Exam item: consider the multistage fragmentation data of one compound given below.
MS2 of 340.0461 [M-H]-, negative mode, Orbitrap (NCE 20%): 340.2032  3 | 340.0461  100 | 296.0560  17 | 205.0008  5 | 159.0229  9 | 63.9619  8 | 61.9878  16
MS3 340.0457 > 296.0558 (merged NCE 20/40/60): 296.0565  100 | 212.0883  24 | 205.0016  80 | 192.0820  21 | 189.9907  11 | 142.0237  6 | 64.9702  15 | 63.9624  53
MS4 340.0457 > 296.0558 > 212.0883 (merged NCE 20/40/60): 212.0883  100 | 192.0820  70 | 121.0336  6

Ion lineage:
C15H12F2NO4S- -(CO2)-> C14H12F2NO2S-
Formula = C15H13F2NO4S
Smiles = O=C(O)c1cccc(CNS(=O)(=O)c2ccc(C(F)F)cc2)c1
